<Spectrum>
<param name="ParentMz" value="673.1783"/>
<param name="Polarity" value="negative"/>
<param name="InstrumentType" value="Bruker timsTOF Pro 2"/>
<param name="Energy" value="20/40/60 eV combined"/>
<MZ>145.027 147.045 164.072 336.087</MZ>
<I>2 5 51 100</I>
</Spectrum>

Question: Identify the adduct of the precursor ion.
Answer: [2M-H]-
Question: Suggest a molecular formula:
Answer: C17H14F3NO3
Question: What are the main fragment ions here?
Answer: 164.072 C9H10NO2-; 147.045 C9H7O2-
Question: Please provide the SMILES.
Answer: O=C(Cc1cc(F)c(F)cc1F)NC(Cc1ccccc1)C(=O)O
